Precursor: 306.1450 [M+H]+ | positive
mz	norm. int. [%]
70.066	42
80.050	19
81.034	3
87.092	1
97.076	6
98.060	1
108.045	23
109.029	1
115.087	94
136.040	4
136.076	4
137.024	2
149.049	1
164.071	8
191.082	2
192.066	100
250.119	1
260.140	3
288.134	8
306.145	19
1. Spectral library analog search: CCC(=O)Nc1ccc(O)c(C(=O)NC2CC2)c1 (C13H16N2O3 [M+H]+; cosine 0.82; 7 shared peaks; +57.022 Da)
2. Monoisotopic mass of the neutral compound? 305.1376
3. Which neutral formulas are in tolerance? C15H19N3O4 (+0.5 ppm), C10H20ClN7O2 (+3.4 ppm), C16H20FN3S (+5.0 ppm); 26 CHNOPSFCl formulas within 10 ppm
4. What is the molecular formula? C15H19N3O4
5. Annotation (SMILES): CCC(=O)Nc1ccc(O)c(C(=O)NC2CCCNC2=O)c1
6. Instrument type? Bruker timsTOF Pro 2
7. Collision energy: stepped 20/40/60 eV
8. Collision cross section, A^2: 175.5
